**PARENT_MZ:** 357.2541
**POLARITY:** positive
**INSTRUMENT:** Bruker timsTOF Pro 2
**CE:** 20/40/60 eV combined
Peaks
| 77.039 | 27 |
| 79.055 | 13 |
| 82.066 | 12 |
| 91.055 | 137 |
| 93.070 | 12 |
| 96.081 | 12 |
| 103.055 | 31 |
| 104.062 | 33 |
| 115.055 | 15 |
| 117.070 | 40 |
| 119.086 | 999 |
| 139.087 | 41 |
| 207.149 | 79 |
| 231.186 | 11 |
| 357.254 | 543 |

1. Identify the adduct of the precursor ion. [M+H]+
2. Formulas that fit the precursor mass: C14H34ClFN6O (+0.4 ppm), C22H32N2O2 (+1.2 ppm), C17H35F3N2S (-1.4 ppm), C15H29FN8O (+5.6 ppm), C18H28N8 (+8.8 ppm); 22 CHNOPSFCl formulas within 10 ppm
3. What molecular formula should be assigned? C22H32N2O2
4. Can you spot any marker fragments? 91.055 = benzyl/tropylium; 77.039 = phenyl
5. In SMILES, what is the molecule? COC1(CC(=O)N2CC3(CCN(Cc4cc(C)cc(C)c4)C3)C2)CCC1
6. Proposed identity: 1-{6-[(3,5-dimethylphenyl)methyl]-2,6-diazaspiro[3.4]octan-2-yl}-2-(1-methoxycyclobutyl)ethan-1-one
